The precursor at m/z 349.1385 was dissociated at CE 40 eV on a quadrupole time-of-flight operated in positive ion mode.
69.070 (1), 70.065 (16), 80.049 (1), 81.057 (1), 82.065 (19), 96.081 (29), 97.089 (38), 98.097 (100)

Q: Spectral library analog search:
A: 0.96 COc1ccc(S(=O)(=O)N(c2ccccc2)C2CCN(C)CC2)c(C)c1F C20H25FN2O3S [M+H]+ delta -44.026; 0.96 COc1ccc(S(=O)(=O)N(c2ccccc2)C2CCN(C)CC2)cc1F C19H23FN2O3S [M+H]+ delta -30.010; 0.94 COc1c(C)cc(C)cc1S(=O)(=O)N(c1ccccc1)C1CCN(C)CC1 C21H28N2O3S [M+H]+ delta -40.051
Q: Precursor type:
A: [M+H]+
Q: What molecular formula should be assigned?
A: C18H21FN2O2S
Q: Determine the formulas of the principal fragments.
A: 98.097 C6H12N+, 97.089 C6H11N+, 96.081 C6H10N+, 82.065 C5H8N+, 70.065 C4H8N+
Q: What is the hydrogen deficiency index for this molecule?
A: 9
Q: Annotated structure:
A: CN1CCC(N(c2ccccc2)S(=O)(=O)c2cccc(F)c2)CC1
